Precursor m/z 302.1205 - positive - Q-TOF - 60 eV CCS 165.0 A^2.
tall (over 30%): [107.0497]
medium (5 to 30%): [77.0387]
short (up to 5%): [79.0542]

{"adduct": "[M+H]+", "candidate_formulas": "C14H17F2NO4 (+2.2 ppm), C11H25Cl2N3S (-4.7 ppm), C15H18F3NS (+6.7 ppm), C11H21F2NO4S (-9.0 ppm); 39 CHNOPSFCl formulas within 10 ppm", "formula": "C14H17F2NO4", "fragments": "107.0497 C7H7O+, 79.0542 C6H7+, 77.0387 C6H5+", "smiles": "C(c1ccc(OC(F)F)cc1)N1CC(O)CC1C(=O)OC"}
